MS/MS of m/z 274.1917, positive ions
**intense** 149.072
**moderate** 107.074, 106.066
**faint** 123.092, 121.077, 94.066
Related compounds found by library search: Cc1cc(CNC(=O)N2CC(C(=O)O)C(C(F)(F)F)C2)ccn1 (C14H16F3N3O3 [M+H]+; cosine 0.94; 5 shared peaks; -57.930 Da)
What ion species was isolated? [M+H]+
Neutral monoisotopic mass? 273.1841
Which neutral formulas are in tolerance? C16H23N3O (+1.1 ppm), C11H23F4N3 (+5.9 ppm), C9H20FN9 (+6.8 ppm); 6 CHNOPSFCl formulas within 10 ppm
Which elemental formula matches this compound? C16H23N3O
Exercise: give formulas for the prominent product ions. 149.072 C8H9N2O+, 107.074 C7H9N+, 106.066 C7H8N+
Structure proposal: Cc1ccc(CNC(=O)NCC2CCCC3CC23)cn1
Which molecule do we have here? 3-({bicyclo[4.1.0]heptan-2-yl}methyl)-1-[(6-methylpyridin-3-yl)methyl]urea
Instrument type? Bruker timsTOF Pro 2
Collision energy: 40 eV
Collision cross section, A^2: 176.1
